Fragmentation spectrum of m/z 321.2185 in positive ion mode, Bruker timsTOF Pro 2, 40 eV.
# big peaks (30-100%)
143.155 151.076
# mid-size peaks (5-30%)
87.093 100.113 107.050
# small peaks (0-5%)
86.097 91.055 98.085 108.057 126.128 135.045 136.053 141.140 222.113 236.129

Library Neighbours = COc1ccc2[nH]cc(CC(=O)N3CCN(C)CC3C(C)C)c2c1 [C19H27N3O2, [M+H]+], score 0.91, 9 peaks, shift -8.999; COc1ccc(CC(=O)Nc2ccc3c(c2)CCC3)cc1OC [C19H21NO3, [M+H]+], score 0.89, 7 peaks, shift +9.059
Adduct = [M+H]+
Candidate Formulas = C17H33ClO3 (-1.9 ppm), C18H28N2O3 (+3.8 ppm), C16H25FN6 (-3.9 ppm), C12H29N6O2P (+7.1 ppm), C18H31ClF2 (+9.3 ppm); 16 CHNOPSFCl formulas within 10 ppm
Formula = C18H28N2O3
Fragments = 151.076 C9H11O2+; 143.155 C8H19N2+; 141.140 C8H17N2+; 126.128 C8H16N+; 107.050 C7H7O+; 100.113 C6H14N+; 98.085 C5H10N2+; 87.093 C4H11N2+
Smiles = CC(C)C1CN(C)CCN1C(=O)Cc1ccc(OC)c(OC)c1
